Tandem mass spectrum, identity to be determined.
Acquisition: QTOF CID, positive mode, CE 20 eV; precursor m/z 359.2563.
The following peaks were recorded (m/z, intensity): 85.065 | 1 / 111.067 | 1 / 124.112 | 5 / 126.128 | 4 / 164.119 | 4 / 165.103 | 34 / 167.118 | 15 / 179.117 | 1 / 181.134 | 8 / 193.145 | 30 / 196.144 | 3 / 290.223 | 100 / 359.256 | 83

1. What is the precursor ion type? [M+H]+
2. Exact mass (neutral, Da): 358.2481
3. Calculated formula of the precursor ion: C19H31N6O+
4. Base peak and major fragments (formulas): 290.223 C17H28N3O+, 193.145 C10H17N4+, 181.134 C10H17N2O+, 167.118 C9H15N2O+, 165.103 C9H13N2O+
5. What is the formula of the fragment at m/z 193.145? C10H17N4+
6. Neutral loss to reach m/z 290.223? C2H3N3
7. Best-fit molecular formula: C19H30N6O
8. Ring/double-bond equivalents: 8
9. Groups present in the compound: secondary amine, pyrazole
10. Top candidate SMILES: C1CCCCC1C(NCC1CCCOC1c1ccnn1C)c1nnc[nH]1
